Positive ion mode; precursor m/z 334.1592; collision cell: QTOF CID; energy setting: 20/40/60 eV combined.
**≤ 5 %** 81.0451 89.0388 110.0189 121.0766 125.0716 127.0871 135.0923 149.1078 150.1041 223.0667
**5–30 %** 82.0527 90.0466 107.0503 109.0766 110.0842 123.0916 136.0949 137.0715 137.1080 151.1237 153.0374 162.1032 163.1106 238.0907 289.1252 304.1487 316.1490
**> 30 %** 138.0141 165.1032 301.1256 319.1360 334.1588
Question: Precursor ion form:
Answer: [M+H]+
Question: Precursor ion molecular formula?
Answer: C17H24N3O2S+
Question: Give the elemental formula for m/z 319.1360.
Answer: C16H21N3O2S+
Question: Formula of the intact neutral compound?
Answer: C17H23N3O2S
Question: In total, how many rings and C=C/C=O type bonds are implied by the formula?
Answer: 8
Question: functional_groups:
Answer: secondary amine, benzene ring, imidazole
Question: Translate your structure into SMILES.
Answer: CCn1ccnc1C1OCCC1NCc1ccc(S(C)=O)cc1
Question: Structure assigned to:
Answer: (2S,3S)-2-(1-ethyl-1H-imidazol-2-yl)-N-[(4-methanesulfinylphenyl)methyl]oxolan-3-amine
